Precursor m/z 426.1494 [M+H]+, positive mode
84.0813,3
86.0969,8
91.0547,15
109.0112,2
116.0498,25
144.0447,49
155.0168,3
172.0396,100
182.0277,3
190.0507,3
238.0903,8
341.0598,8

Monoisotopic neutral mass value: 425.1409. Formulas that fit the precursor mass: C22H23N3O4S (+2.8 ppm), C19H21F2N3O6 (+5.4 ppm), C16H28FN3O5S2 (-7.8 ppm), C18H23F4NO6 (-9.5 ppm); 189 CHNOPSFCl formulas within 10 ppm. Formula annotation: C22H23N3O4S. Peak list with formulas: 172.0396 C10H6NO2+; 144.0447 C9H6NO+; 116.0498 C8H6N+. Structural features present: amide; sulfonamide; benzene ring; pyridine; piperidine. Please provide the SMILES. O=C(NCc1ccccc1S(=O)(=O)N1CCCCC1)c1cc(O)nc2ccccc12. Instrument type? Bruker timsTOF Pro 2. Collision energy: 40 eV. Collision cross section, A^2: 199.7.
